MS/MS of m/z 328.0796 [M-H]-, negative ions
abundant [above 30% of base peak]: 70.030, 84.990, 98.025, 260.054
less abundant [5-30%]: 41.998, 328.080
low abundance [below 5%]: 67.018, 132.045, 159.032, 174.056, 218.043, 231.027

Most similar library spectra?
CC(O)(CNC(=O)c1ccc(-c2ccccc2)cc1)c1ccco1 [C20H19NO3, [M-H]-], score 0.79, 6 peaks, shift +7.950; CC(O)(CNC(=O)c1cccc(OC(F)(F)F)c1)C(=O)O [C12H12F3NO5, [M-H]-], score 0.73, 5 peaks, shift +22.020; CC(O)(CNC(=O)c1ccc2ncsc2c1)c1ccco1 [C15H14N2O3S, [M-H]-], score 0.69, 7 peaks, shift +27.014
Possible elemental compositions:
C11H13F2N7OS (-0.5 ppm), C12H21ClFNO4S (+1.5 ppm), C15H14F3NO4 (-1.9 ppm), C14H12FN7S (+3.0 ppm), C10H12FN7O5 (-4.6 ppm); 33 CHNOPSFCl formulas within 5 ppm
Formula:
C15H14F3NO4
Major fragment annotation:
260.054 C11H9F3NO3-; 98.025 C4H4NO2-; 84.990 CF3O-
Proposed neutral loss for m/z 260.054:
C4H4O
Translate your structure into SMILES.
CC(O)(CNC(=O)c1ccc(OC(F)(F)F)cc1)c1ccco1
Instrument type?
Orbitrap ID-X, MSn scans merged into one pseudo-MS2
CE:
merged NCE 20/30/40/60
